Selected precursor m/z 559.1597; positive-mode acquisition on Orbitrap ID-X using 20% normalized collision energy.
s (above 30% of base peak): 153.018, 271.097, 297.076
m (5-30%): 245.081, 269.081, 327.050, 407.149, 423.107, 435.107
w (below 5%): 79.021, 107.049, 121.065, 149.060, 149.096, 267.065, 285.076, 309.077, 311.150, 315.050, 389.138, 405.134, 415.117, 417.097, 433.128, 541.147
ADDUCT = [M+H]+
CANDIDATE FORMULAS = C31H26O10 (-0.3 ppm), C28H26F3N2O5P (-1.3 ppm), C30H30ClF2O4P (-2.5 ppm); 350 CHNOPSFCl formulas within 5 ppm
FORMULA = C31H26O10
PRECURSOR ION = C31H27O10+
DIAGNOSTIC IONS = 107.049 = hydroxybenzyl
SMILES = COc1ccc(C2Oc3cc(O)cc(O)c3C(=O)C2c2c(O)cc3c(c2O)CC(O)C(c2ccc(O)cc2)O3)cc1
